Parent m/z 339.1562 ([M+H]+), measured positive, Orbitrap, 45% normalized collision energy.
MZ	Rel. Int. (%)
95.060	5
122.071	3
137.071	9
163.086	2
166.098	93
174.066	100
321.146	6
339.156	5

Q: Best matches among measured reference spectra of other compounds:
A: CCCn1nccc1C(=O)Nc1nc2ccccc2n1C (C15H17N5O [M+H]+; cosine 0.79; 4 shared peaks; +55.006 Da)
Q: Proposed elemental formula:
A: C17H18N6O2
Q: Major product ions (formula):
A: 321.146 C17H17N6O+; 174.066 C9H8N3O+; 166.098 C8H12N3O+
Q: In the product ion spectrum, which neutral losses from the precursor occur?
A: H2O (water) to 321.146
Q: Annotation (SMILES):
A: Cc1nc2ccc(NC(=O)c3cc(N4CCOCC4)ncn3)cc2[nH]1
